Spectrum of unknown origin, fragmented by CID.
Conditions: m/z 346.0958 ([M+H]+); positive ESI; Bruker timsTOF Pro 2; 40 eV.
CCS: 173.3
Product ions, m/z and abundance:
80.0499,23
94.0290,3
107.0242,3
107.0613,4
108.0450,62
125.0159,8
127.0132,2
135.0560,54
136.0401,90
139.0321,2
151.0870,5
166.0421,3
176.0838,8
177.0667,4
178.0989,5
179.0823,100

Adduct [M+H]+ -> M = 346.0958 - 1.0073 = 345.0885 Da
Mass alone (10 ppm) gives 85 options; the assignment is C17H16ClN3O3, error +1.5 ppm, RDBE 11.
Going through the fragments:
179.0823 C9H11N2O2+, loss of C8H6ClNO
151.0870 C8H11N2O+, loss of C9H6ClNO2
136.0401 C7H6NO2+, loss of C10H11ClN2O
135.0560 C7H7N2O+, loss of C10H10ClNO2
125.0159 C7H6Cl+, loss of C10H11N3O3; chlorobenzyl
108.0450 C6H6NO+, loss of C11H11ClN2O2
80.0499 C5H6N+, loss of C12H11ClN2O3
Substructure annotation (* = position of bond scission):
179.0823 *CCN(*)C(=O)c1ncoc1C1CC1
136.0401 *C(=O)c1ncoc1C1CC1
125.0159 *C(*)c1ccccc1Cl
108.0450 *c1ncoc1C1CC1
ID: O=C1NCCN(C(=O)c2ncoc2C2CC2)C1c1ccccc1Cl  FORMULA: C17H16ClN3O3
